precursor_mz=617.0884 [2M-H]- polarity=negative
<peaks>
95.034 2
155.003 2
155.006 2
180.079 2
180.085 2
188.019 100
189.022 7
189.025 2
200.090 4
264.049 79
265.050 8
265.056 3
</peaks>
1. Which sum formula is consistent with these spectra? C14H12FNO4S
2. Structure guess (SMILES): O=C(O)c1cccc(S(=O)(=O)NCc2ccccc2F)c1
3. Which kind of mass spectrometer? Bruker timsTOF Pro 2
4. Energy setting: 60 eV
5. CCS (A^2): 224.1
